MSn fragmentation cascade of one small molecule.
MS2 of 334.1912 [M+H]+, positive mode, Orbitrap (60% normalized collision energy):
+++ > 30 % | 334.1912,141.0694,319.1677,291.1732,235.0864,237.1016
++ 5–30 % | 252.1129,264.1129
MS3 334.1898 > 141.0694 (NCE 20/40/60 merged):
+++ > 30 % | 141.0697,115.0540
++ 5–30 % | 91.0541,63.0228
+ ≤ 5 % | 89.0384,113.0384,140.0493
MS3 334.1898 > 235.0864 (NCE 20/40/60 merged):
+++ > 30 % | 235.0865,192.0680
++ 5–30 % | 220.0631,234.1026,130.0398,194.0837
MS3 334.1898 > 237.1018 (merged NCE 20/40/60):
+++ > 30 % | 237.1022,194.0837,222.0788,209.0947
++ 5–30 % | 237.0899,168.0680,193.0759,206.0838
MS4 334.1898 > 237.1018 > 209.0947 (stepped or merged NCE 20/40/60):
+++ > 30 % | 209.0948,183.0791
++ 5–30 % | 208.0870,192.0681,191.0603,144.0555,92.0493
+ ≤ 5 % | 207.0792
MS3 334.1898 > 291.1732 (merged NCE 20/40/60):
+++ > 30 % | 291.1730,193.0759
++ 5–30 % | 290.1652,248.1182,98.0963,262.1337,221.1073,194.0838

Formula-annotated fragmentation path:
C21H24N3O+ -(C6H13N)-> C15H11N2O+
C21H24N3O+ -(C6H11N)-> C15H13N2O+ -(N2)-> C15H13O+
FORMULA: C21H23N3O
SMILES: COc1ccc(-c2nc(N3CCCC(C)C3)c3ccccc3n2)cc1
NAME: 2-(4-methoxyphenyl)-4-(3-methylpiperidin-1-yl)quinazoline
